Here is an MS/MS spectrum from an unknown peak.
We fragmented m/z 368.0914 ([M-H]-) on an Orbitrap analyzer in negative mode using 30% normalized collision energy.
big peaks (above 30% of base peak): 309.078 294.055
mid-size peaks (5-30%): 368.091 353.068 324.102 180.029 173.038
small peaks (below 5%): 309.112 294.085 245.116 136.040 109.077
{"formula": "C15H19N3O6S", "smiles": "c1c(C(=O)O)cc(NS(=O)(=O)c2cnn(C(C)C)c2)c(OC)c1OC"}
